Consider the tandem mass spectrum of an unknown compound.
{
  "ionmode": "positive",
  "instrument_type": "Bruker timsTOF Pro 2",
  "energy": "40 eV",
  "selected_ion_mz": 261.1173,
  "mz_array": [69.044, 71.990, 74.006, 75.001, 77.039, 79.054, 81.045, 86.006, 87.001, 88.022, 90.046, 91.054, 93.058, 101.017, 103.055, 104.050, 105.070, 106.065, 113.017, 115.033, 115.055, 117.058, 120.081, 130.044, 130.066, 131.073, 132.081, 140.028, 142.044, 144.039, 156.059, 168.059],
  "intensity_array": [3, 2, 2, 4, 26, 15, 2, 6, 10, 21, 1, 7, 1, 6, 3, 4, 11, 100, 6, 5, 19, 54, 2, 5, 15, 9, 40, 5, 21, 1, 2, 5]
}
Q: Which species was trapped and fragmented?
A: [M+H]+
Q: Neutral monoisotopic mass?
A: 260.1096
Q: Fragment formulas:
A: 142.044 C5H8N3S+; 132.081 C9H10N+; 117.058 C8H7N+; 106.065 C7H8N+; 77.039 C6H5+
Q: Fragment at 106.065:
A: C7H8N+
Q: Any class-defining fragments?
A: 77.039 = phenyl
Q: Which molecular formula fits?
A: C13H16N4S
Q: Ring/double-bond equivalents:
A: 8
Q: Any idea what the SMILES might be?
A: CCc1nsc(N2CC(Nc3ccccc3)C2)n1
